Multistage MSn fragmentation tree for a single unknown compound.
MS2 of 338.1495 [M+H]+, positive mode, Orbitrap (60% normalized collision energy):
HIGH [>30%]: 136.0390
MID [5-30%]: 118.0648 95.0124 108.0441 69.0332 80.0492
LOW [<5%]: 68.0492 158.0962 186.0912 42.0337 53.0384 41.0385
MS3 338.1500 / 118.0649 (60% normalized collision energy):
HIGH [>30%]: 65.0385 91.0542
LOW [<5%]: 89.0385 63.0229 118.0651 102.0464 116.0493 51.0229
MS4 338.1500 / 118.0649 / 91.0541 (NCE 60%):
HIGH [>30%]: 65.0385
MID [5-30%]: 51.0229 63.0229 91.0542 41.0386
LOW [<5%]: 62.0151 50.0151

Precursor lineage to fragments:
C19H20N3O3+, minus C11H12N2O3 gives C8H8N+, minus CHN gives C7H7+
Give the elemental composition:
C19H19N3O3
Annotated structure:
c1oc(-c2ccc(C)cc2)nc1CCNC(=O)c1ccc(=O)n(C)c1
